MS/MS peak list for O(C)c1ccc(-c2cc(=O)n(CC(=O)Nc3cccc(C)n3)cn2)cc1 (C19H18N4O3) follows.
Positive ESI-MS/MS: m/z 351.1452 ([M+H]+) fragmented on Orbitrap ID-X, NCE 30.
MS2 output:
243.077 100 C13H11N2O3+
233.092 13
215.082 9 C12H11N2O2+
149.071 9 C8H9N2O+
109.076 99 C6H9N2+
55.018 9
